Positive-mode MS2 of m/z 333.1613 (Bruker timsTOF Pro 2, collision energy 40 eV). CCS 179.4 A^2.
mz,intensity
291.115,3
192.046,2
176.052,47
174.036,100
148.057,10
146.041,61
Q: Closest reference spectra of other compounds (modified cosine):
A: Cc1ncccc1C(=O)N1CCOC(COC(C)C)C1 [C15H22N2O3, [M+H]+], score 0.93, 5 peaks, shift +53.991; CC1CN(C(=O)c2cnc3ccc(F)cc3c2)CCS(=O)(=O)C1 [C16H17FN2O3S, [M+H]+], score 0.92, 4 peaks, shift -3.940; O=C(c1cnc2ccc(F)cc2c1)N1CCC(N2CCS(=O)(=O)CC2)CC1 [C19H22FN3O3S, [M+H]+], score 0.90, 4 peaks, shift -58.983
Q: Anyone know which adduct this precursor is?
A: [M+H]+
Q: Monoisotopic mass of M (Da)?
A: 332.1536
Q: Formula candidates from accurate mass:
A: C18H21FN2O3 (+1.2 ppm), C8H19F3N8O3 (+2.4 ppm), C18H24N2O2S (-5.5 ppm), C10H26ClFN6OS (-6.4 ppm), C12H26ClFN2O5 (+7.8 ppm); 51 CHNOPSFCl formulas within 10 ppm
Q: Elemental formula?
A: C18H21FN2O3
Q: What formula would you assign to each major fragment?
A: 176.052 C10H7FNO+; 174.036 C10H5FNO+; 146.041 C9H5FN+
Q: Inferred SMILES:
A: n1cc(C(=O)N2CCOC(COC(C)C)C2)cc2cc(F)ccc12
Q: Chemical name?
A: 6-fluoro-3-{2-[(propan-2-yloxy)methyl]morpholine-4-carbonyl}quinoline
